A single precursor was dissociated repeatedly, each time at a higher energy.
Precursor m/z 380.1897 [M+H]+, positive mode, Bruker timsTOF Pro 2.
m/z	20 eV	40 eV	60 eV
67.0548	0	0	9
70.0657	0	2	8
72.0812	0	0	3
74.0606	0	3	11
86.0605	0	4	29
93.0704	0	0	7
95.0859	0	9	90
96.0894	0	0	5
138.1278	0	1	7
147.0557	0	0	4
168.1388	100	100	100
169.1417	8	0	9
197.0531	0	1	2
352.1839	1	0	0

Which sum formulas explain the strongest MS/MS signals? 168.1388 C10H18NO+, 95.0859 C7H11+, 86.0605 C4H8NO+, 74.0606 C3H8NO+. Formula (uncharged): C18H23F2N5O2. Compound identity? 4-({1-[4-(difluoromethoxy)phenyl]-1H-1,2,3,4-tetrazol-5-yl}methyl)-1-oxa-4-azaspiro[5.5]undecane. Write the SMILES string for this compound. FC(F)Oc1ccc(-n2nnnc2CN2CCOC3(CCCCC3)C2)cc1.
